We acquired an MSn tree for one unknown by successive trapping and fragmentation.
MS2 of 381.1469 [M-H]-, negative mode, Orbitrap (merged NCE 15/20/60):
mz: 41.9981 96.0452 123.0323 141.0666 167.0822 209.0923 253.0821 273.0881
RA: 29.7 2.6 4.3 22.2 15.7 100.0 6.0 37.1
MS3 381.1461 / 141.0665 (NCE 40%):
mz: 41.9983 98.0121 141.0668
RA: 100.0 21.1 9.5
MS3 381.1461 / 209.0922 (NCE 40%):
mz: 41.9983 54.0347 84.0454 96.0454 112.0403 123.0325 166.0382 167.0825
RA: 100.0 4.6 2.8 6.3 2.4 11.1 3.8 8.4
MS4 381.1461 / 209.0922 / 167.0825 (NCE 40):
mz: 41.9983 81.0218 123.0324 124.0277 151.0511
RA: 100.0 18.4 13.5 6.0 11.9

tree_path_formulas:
C18H22FN2O6-, minus C12H13FO4 gives C6H9N2O2-
C18H22FN2O6-, minus C8H9FO3 gives C10H13N2O3-, minus C2H2O gives C8H11N2O2-
formula: C18H23FN2O6
smiles: CC(C)C(NC(=O)OCc1ccccc1)C(=O)NC(CC(=O)O)C(=O)CF
